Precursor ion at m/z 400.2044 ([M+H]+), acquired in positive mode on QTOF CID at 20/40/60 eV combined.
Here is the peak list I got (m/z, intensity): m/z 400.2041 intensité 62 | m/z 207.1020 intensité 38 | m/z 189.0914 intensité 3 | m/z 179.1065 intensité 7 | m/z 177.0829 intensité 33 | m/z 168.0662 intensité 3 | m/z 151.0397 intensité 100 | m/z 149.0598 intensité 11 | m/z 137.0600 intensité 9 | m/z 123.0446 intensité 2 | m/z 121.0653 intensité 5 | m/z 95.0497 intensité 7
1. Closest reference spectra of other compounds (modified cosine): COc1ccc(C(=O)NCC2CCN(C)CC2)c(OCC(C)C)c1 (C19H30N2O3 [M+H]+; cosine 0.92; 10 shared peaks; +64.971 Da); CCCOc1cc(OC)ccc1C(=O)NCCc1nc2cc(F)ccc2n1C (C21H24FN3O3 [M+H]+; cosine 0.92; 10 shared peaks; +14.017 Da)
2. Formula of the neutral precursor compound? C22H26FN3O3
3. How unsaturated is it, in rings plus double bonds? 11
4. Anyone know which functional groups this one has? amide; methoxy; benzene ring; imidazole; aryl fluoride
5. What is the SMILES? COc1ccc(C(=O)NCCc2nc3cc(F)ccc3n2C)c(OCC(C)C)c1
